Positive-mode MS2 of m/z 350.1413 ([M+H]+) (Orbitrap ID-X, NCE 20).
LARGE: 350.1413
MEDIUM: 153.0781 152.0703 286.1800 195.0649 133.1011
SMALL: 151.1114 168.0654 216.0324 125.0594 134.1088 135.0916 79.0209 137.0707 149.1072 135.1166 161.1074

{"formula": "C18H23NO4S", "smiles": "COc1cc(NS(=O)(=O)c2c(C)c(C)cc(C)c2C)cc(OC)c1"}
